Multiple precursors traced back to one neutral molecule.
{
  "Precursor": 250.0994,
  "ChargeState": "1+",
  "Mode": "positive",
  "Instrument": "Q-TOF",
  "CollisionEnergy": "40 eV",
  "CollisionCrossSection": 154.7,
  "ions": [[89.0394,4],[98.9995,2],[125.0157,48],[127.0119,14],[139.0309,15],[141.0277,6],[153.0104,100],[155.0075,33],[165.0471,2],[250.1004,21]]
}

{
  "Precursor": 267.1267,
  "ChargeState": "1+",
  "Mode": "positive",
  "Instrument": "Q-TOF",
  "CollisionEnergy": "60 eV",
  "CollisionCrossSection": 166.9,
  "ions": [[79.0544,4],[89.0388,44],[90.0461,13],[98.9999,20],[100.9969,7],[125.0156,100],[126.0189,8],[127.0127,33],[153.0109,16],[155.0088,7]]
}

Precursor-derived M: 266.1187 from 250.0994 as [M+H-NH3]+, 266.1194 from 267.1267 as [M+H]+.
1. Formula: C14H19ClN2O
2. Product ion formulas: from the [M+H]+ precursor, 153.0109 C8H6ClO+, 125.0156 C7H6Cl+, 89.0388 C7H5+, 79.0544 C6H7+
3. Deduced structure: Cc1cc(C(=O)N2CCCCC2CN)ccc1Cl
